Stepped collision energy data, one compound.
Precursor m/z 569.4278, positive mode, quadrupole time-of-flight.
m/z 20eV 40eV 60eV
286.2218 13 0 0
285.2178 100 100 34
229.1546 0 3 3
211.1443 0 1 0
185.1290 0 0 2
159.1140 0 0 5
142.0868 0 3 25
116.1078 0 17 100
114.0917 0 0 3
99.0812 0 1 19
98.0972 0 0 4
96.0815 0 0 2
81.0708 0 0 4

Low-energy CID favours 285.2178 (C15H29N2O3+), whereas high-energy CID favours 116.1078 (C6H14NO+).
adduct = [2M+H]+
fragments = 285.2178 C15H29N2O3+, 142.0868 C7H12NO2+, 116.1078 C6H14NO+, 99.0812 C6H11O+
formula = C15H28N2O3
smiles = CC(C)(C)OC1CC(NC(=O)N2CCC(CCO)C2)C1
name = 3-(2-hydroxyethyl)-N-[(1r,3r)-3-(tert-butoxy)cyclobutyl]pyrrolidine-1-carboxamide
